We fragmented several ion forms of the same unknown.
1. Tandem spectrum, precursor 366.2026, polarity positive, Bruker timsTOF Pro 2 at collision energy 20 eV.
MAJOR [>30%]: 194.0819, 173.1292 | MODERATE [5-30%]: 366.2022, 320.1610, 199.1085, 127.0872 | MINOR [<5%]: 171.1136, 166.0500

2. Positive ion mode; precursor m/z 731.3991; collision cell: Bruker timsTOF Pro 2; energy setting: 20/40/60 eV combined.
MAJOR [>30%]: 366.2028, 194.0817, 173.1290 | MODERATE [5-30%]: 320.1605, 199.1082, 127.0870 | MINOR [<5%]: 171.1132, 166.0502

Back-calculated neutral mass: 365.1953 from 366.2026 as [M+H]+; 365.1959 from 731.3991 as [2M+H]+.
{"formula": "C18H27N3O5", "fragments": "from the [M+H]+ precursor, 320.1610 C16H22N3O4+, 199.1085 C9H15N2O3+, 194.0819 C10H12NO3+, 173.1292 C8H17N2O2+, 127.0872 C6H11N2O+", "smiles": "CCOC(=O)c1c(C)[nH]c(C(=O)N2CCCN(C(=O)OCC)CC2)c1C"}
